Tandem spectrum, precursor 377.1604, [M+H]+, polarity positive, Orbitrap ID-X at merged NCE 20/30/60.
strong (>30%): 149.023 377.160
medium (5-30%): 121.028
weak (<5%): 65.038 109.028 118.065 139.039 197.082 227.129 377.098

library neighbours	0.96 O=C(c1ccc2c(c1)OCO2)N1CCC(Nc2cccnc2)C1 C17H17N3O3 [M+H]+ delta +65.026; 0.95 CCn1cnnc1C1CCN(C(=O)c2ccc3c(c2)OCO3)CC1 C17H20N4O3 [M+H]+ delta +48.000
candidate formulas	C13H21F5N4O3 (-0.7 ppm), C21H20N4O3 (-1.1 ppm), C15H31Cl2FN2OS (+3.5 ppm); 52 CHNOPSFCl formulas within 5 ppm
formula	C21H20N4O3
smiles	O=C(c1ccc2c(c1)OCO2)N1CCN(c2cc(-c3ccccc3)[nH]n2)CC1
